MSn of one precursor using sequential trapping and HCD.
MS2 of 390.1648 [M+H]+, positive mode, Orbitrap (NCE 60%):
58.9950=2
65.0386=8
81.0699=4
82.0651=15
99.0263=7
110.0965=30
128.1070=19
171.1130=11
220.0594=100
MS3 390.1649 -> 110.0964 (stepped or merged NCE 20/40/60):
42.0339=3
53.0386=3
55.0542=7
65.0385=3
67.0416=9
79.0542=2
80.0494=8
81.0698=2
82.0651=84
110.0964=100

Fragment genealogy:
C20H25FN3O2S+ -(C13H13FN2O2S)-> C7H12N+
Based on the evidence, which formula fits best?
C20H24FN3O2S
Canonical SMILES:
CC(C)(NC(=O)OC1CN2CCC1CC2)c1csc(-c2ccc(F)cc2)n1
What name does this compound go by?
Ibiglustat
